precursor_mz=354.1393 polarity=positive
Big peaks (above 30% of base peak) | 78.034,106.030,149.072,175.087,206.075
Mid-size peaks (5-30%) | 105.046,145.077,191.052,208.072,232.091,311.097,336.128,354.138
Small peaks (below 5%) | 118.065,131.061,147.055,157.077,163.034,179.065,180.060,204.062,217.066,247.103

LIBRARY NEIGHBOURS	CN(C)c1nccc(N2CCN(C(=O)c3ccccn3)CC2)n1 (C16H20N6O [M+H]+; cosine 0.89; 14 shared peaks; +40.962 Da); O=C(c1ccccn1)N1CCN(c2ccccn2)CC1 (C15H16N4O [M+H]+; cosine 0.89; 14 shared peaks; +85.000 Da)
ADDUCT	[M+H]+
NEUTRAL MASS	353.1310
FORMULA	C18H19N5OS
FRAGMENTS	232.091 C12H14N3S+, 206.075 C10H12N3S+, 175.087 C10H11N2O+, 149.072 C8H9N2O+, 145.077 C9H9N2+, 106.030 C6H4NO+, 105.046 C6H5N2+, 78.034 C5H4N+
RDBE	12
SMILES	CCc1cc2c(N3CCN(C(=O)c4ccccn4)CC3)ncnc2s1
INSTRUMENT	Bruker timsTOF Pro 2
COLLISION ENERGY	40 eV
CCS	184.3
